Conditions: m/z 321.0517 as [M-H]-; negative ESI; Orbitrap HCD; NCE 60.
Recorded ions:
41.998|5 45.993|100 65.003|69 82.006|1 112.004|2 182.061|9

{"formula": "C17H10N2O5", "smiles": "O=C(Nc1ccc2c(c1)oc1ccccc12)c1ccc([N+](=O)[O-])o1"}
